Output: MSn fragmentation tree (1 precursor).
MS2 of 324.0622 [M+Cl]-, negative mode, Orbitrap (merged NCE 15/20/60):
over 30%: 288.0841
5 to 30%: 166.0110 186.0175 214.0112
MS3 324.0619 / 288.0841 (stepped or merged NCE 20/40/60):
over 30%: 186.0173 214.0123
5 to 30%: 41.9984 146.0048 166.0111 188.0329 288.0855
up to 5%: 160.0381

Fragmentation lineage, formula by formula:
C13H14ClF3NO3-, minus ClH gives C13H13F3NO3-
Q: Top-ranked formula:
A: C13H14F3NO3
Q: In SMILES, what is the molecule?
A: CC(C)(C)OC(=O)Nc1cc(C=O)cc(C(F)(F)F)c1
Q: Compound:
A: tert-Butyl (3-formyl-5-(trifluoromethyl)phenyl)carbamate
